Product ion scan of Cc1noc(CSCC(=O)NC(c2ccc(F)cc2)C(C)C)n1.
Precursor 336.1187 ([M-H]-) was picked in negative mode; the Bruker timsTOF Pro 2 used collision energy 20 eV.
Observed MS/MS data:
tall (> 30 %): 102.002
medium (5–30 %): 97.041 128.005 208.115 238.071 240.086 252.086 336.119
